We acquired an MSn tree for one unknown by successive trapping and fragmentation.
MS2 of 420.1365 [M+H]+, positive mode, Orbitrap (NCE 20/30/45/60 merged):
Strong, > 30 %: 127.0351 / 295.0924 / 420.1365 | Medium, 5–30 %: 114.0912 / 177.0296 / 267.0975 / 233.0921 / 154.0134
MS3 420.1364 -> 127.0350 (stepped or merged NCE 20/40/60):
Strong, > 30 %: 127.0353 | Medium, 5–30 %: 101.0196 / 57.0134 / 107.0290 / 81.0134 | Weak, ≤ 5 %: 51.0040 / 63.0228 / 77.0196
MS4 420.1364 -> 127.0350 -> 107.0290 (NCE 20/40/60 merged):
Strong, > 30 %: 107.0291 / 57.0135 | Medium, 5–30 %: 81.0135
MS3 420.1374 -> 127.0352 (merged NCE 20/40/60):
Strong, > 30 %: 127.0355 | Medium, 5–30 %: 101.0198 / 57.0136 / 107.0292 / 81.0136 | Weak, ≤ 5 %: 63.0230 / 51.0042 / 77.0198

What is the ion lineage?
C20H20F2N3O5+ -(C13H15N3O5)-> C7H5F2+
- Suggest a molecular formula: C20H19F2N3O5
- Title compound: Dolutegravir
- Annotated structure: CC1CCOC2Cn3cc(C(=O)NCc4ccc(F)cc4F)c(=O)c(O)c3C(=O)N12
